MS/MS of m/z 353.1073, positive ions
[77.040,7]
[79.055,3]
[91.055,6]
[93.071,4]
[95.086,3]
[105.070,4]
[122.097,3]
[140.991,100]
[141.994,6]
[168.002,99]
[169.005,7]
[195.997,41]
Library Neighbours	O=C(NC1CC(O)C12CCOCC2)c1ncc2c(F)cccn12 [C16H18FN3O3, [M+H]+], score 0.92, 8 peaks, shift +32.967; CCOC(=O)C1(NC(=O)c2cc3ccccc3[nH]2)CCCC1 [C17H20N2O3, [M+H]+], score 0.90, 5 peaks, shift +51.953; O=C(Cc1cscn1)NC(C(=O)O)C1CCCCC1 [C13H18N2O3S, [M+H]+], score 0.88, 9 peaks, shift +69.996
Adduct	[M+H]+
Neutral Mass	352.0990
Formula	C17H18ClFN2O3
Smiles	O=C(NC1CC(O)C12CCOCC2)c1[nH]c2ccc(F)cc2c1Cl
Instrument	Bruker timsTOF Pro 2
Collision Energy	60 eV
Ccs	178.2
